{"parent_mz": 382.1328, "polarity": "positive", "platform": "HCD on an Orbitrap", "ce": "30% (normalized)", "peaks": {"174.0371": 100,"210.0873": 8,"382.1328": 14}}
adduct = [M+H]+
formula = C19H19N5O2S
groups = amide; benzene ring; morpholine; thiazole
smiles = O=C(NCc1csc(-c2ccccc2)n1)c1ccc(N2CCOCC2)nn1
